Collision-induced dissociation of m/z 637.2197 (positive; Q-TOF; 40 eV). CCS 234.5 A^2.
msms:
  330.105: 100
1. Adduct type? [2M+Na]+
2. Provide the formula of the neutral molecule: C15H18FN3OS
3. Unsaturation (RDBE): 8
